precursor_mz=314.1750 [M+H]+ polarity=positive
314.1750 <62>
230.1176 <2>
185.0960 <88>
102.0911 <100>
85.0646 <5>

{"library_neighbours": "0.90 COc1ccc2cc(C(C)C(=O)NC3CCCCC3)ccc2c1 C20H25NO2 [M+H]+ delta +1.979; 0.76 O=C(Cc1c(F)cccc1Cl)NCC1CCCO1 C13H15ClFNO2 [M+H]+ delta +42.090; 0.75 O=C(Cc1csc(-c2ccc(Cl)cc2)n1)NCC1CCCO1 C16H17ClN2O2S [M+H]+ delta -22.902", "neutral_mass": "313.1678", "formula": "C19H23NO3", "fragments": "185.0960 C13H13O+; 102.0911 C5H12NO+; 85.0646 C5H9O+", "groups": "amide, methoxy, benzene ring", "smiles": "COc1ccc2cc(C(C)C(=O)NCC3CCCO3)ccc2c1", "instrument": "Orbitrap ID-X", "collision_energy": "NCE 20%"}
